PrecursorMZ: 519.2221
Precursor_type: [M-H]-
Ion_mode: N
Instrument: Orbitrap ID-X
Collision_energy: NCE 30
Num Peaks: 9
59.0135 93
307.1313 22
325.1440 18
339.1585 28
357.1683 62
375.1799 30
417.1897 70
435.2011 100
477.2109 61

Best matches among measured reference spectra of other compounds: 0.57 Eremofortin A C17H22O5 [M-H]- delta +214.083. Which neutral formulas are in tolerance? C17H33F4N8O4P (-0.9 ppm), C21H32ClF3N8O2 (+0.9 ppm), C27H36O10 (-2.8 ppm); 168 CHNOPSFCl formulas within 5 ppm. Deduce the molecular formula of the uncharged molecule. C27H36O10. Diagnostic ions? 59.0135 = acetate or sugar cross-ring ion. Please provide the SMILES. COC(=O)C1(C)C(OC(C)=O)CC(OC(C)=O)C2(C)c3c(O)cc(C(C)C)cc3C(O)C(OC(C)=O)C12.
